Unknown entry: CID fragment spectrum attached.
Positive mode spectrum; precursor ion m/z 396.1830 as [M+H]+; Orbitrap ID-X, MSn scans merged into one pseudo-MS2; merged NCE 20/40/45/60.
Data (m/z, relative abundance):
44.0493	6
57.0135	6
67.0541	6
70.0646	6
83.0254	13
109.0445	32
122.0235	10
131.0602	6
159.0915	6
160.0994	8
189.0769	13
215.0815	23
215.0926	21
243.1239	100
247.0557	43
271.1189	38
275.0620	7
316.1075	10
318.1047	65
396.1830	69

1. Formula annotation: C21H22FN5O2
2. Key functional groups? amide; benzene ring; pyridine; piperidine; aryl fluoride
3. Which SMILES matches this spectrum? Cc1noc(-c2ccc(N3CCCC(C(=O)NCc4ccc(F)cc4)C3)nc2)n1
